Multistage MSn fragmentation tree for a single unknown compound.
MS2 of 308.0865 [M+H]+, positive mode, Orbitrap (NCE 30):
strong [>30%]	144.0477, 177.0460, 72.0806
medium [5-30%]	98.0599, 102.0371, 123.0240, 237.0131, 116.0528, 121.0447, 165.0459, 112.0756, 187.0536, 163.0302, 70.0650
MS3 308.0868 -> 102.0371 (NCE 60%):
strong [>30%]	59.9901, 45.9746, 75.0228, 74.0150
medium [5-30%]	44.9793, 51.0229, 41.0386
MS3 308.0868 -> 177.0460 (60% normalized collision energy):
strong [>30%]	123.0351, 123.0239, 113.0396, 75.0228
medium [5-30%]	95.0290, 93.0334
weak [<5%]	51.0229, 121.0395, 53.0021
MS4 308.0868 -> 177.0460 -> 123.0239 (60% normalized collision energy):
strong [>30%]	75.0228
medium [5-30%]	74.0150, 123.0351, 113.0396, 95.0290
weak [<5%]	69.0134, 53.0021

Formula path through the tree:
C14H15FN3O2S+ -(C10H7FN2O2)-> C4H8NS+
Give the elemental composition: C14H14FN3O2S
Inferred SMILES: O=C(CSc1nnc(-c2ccccc2F)o1)N1CCCC1
